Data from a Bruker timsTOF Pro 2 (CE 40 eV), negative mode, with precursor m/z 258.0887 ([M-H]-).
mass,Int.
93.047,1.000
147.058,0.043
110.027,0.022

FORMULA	C13H13N3O3
PRECURSOR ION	C13H12N3O3-
FRAGMENTS	147.058 C8H7N2O-, 93.047 C5H5N2-
SMILES	c1ncccc1NC(=O)CCNC(=O)c1ccoc1
